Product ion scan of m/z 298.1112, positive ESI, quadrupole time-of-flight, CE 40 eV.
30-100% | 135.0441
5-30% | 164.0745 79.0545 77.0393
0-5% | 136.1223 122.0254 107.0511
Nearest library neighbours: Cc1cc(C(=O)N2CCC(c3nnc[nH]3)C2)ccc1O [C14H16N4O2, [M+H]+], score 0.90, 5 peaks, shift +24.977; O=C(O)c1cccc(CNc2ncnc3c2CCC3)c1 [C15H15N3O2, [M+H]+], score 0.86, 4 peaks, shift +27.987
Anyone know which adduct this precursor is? [M+H]+
Formulas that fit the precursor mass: C13H17FN3O2P (-1.1 ppm), C14H19NO4S (+1.5 ppm), C17H16ClN3 (+2.2 ppm), C12H16FN5OS (-6.9 ppm); 32 CHNOPSFCl formulas within 10 ppm
Candidate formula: C14H19NO4S
Annotated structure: Cc1ccc(O)c(C(=O)N2CCC(C)S(=O)(=O)CC2)c1
